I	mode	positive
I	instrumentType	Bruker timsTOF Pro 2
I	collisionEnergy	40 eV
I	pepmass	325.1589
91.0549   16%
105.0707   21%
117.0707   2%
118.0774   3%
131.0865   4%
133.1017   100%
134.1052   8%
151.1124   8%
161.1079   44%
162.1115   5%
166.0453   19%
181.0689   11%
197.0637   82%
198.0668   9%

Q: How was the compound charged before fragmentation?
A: [M+H]+
Q: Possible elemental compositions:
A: C13H25FN2O4S (-0.9 ppm), C16H24N2O3S (+2.7 ppm), C15H26ClFO4 (+3.9 ppm), C8H20F4N6O3 (-5.2 ppm), C17H25O4P (+8.0 ppm); 39 CHNOPSFCl formulas within 10 ppm
Q: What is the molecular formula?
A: C16H24N2O3S
Q: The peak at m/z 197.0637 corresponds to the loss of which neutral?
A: C6H12N2O
Q: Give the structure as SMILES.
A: C=CCNC(=O)CCNS(=O)(=O)c1ccc(C(C)(C)C)cc1
